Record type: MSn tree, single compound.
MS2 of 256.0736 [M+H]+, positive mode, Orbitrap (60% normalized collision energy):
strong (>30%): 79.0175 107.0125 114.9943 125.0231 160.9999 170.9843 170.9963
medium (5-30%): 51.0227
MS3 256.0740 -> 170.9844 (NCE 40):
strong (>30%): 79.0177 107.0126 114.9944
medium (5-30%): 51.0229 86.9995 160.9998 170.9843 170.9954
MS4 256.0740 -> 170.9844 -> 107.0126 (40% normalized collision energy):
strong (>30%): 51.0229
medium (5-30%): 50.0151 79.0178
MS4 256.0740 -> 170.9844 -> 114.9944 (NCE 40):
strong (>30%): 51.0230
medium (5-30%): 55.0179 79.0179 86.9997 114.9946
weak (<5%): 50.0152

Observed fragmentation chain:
C12H15ClNO3+ -(C5H11N)-> C7H4ClO3+ -(CHClO)-> C6H3O2+
C12H15ClNO3+ -(C5H11N)-> C7H4ClO3+ -(C2O2)-> C5H4ClO+
Which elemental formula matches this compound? C12H14ClNO3. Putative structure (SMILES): C1CC1NC(=O)c1cc(Cl)c(O)c(OCC)c1.
